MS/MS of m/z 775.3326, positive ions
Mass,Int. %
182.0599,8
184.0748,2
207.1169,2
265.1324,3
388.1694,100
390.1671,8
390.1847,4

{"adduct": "[2M+H]+", "formula": "C20H25N3O3S", "name": "N-ethyl-N-[1-(5-phenylpyridine-3-carbonyl)piperidin-4-yl]methanesulfonamide", "smiles": "CCN(C1CCN(C(=O)c2cncc(-c3ccccc3)c2)CC1)S(C)(=O)=O", "instrument": "Bruker timsTOF Pro 2", "collision_energy": "20/40/60 eV combined", "ccs": "275.3"}
